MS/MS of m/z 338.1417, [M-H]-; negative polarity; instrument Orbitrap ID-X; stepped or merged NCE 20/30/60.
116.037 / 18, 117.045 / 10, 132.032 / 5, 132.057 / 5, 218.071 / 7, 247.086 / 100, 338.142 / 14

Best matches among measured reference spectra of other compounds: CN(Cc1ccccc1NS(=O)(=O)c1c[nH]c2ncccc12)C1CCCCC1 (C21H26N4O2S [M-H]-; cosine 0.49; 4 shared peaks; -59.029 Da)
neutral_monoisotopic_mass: 339.1484
Formulas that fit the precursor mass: C21H17N5 (+1.7 ppm), C12H26ClN5O2S (-1.8 ppm), C15H24F3NO2S (+2.9 ppm), C13H21N7O2S (+3.6 ppm), C15H27F2NOS2 (-3.6 ppm); 20 CHNOPSFCl formulas within 5 ppm
Anyone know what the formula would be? C21H17N5
Main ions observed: 247.086 C14H9N5-
Q: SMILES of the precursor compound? c1ccc(Cn2c3ccccc3n3c(Nc4ccccc4)nnc23)cc1
Compound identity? 9-benzyl-N-phenyl-9H-[1,2,4]triazolo[4,3-a]benzimidazol-3-amine
